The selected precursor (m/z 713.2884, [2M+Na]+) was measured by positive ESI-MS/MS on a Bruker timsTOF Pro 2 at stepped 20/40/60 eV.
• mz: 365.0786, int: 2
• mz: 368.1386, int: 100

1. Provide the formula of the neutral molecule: C18H20FN3O3
